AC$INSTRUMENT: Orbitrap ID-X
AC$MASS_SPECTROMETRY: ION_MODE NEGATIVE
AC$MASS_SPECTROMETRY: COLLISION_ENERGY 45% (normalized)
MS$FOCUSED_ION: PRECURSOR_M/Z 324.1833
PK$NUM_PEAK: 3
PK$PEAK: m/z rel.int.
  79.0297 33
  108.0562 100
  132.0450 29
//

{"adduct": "[M-H]-", "neutral_mass": "325.1903", "formula": "C18H23N5O", "fragments": "132.0450 C8H6NO-; 108.0562 C5H6N3-; 79.0297 C4H3N2-", "groups": "urea; benzene ring; piperidine; pyrimidine", "smiles": "Cc1ccccc1NC(=O)N1CCC(N(C)c2ccncn2)CC1"}
